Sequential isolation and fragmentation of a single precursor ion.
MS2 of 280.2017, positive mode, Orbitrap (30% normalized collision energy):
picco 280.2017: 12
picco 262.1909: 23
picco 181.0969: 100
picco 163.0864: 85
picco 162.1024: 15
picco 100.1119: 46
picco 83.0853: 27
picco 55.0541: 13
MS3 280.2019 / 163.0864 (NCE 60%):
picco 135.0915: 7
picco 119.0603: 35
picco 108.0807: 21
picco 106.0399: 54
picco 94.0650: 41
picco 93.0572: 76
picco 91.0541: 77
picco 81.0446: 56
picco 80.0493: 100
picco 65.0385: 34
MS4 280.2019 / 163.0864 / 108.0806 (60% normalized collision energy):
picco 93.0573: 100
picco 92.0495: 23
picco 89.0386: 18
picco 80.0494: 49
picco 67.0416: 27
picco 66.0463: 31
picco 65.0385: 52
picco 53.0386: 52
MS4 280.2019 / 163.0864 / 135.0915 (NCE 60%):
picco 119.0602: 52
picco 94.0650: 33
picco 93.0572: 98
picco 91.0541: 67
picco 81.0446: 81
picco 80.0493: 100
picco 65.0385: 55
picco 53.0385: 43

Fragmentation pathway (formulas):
C15H26N3O2+, minus C6H15NO gives C9H11N2O+, minus C2HNO gives C7H10N+
C15H26N3O2+, minus C6H15NO gives C9H11N2O+, minus CO gives C8H11N2+
adduct: [M+H]+
formula: C15H25N3O2
smiles: CCC(C)C(CO)NC(=O)c1n[nH]c2c1CCCCC2
